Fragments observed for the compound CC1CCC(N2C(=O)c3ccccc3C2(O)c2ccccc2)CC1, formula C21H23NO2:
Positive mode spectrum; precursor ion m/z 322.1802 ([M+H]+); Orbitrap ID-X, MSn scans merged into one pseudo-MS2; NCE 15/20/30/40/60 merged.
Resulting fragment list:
51.0229: 2 <C4H3+>
77.0385: 5 <C6H5+>
95.0491: 3 <C6H7O+>
105.0335: 13 <C7H5O+>
126.0463: 3
151.0542: 4 <C12H7+>
152.0620: 67 <C12H8+>
153.0698: 38 <C12H9+>
169.0649: 4 <C12H9O+>
209.0597: 100 <C14H9O2+>
